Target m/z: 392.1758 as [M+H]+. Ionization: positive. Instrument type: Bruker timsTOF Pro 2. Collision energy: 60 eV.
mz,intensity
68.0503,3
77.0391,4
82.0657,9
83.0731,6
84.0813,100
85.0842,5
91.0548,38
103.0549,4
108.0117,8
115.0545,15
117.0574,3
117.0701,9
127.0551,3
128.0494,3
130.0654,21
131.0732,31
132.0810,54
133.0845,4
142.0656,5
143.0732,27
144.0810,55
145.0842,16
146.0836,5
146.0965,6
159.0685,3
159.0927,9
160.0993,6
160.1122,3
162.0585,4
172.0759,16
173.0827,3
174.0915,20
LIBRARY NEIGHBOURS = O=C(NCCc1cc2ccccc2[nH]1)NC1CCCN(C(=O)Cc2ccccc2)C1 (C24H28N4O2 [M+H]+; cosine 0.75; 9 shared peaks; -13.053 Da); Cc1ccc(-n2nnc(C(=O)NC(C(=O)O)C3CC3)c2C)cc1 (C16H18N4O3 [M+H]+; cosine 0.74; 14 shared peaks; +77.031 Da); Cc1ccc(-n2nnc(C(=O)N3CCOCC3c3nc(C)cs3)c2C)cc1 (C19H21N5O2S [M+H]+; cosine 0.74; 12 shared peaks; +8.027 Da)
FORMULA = C18H25N5O3S
FRAGMENTS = 108.0117 C2H6NO2S+, 91.0548 C7H7+, 84.0813 C5H10N+, 83.0731 C5H9N+, 82.0657 C5H8N+
DIAGNOSTIC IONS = 84.0813 = tetrahydropyridinium (piperidine type); 77.0391 = phenyl
SMILES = Cc1ccc(-n2nnc(C(=O)N(C)C3CCN(S(C)(=O)=O)CC3)c2C)cc1
NAME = N-(1-methanesulfonylpiperidin-4-yl)-N,5-dimethyl-1-(4-methylphenyl)-1H-1,2,3-triazole-4-carboxamide
